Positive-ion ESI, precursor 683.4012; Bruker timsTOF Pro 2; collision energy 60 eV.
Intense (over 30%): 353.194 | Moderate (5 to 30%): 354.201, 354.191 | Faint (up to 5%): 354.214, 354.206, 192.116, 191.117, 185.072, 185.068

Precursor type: [2M+Na]+. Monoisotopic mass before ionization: 330.2056. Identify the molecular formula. C18H26N4O2. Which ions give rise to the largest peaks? 185.072 C11H9N2O+, 185.068 C9H10N2NaO+. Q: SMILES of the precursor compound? Cc1cc(C)nc(C(=O)N2CCC2CNC(=O)C2CCN(C)C2)c1.
